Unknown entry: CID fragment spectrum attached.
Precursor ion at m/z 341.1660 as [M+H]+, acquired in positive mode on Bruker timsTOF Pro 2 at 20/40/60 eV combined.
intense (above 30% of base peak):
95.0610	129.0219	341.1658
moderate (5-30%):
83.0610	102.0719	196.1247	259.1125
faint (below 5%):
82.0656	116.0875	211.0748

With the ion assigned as [M+H]+, the free molecule has mass 341.1660 - 1.0073 = 340.1587.
Elemental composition C15H22ClFN6 (+2.6 ppm, RDBE 7), picked from 44 formulas within 10 ppm.
Diagnostic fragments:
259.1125 C11H17ClFN4+, loss of C4H6N2
196.1247 C10H15FN3+, loss of C5H8ClN3
129.0219 C5H6ClN2+, loss of C10H17FN4
116.0875 C6H11FN+, loss of C9H12ClN5
102.0719 C5H9FN+, loss of C10H14ClN5
95.0610 C5H7N2+, loss of C10H16ClFN4
83.0610 C4H7N2+, loss of C11H16ClFN4
This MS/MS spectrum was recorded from Cn1ccnc1CN1CC(F)CC1CNCc1c(Cl)cnn1C, which has the formula C15H22ClFN6.
